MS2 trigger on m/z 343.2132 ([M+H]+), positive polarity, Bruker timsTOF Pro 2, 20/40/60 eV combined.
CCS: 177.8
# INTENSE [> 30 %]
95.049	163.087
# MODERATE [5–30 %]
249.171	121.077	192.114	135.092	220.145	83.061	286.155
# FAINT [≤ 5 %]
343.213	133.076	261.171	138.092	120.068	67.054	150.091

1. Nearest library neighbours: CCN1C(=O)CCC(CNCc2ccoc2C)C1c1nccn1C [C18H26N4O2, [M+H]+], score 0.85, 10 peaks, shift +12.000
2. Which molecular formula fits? C19H26N4O2
3. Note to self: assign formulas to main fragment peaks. 249.171 C13H21N4O+; 163.087 C9H11N2O+; 95.049 C6H7O+
4. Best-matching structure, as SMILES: Cc1ccc(CNCC2CCC(=O)N(C3CC3)C2c2nccn2C)o1
